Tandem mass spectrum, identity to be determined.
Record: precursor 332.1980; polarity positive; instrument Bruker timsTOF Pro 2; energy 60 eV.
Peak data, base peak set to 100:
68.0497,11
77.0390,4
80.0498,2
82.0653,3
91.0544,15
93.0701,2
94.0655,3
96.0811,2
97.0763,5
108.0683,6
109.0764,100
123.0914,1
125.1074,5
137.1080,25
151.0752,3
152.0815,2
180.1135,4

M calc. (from [M+H]+): 332.1980 - 1.0073 = 331.1907 Da
formula_candidates=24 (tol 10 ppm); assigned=C18H25N3O3; error=+3.4 ppm; rdbe=8
Going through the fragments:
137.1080 C8H13N2+, loss of C10H13NO3
109.0764 C6H9N2+, loss of C12H17NO3
108.0683 C6H8N2+, loss of C12H18NO3
97.0763 C5H9N2+, loss of C13H17NO3
91.0544 C7H7+, loss of C11H19N3O3; benzyl/tropylium
Substructures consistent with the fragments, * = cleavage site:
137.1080 *Cc1c(C)nn(CC)c1C
97.0763 *c1c(C)nn(*)c1C
Conclusion: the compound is CCn1nc(C)c(CNC(=O)Cc2c(OC)cccc2OC)c1C, formula C18H25N3O3.
